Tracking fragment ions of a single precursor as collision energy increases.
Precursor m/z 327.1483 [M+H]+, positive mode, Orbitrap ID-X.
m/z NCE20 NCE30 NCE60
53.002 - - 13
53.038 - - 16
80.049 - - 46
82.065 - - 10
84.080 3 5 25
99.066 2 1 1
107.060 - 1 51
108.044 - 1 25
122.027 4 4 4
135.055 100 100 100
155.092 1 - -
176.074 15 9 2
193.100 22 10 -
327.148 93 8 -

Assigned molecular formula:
C14H22N4O3S
SMILES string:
CCc1ncncc1C(=O)NC1CCN(S(=O)(=O)CC)CC1
Which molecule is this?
N-[1-(ethanesulfonyl)piperidin-4-yl]-4-ethylpyrimidine-5-carboxamide
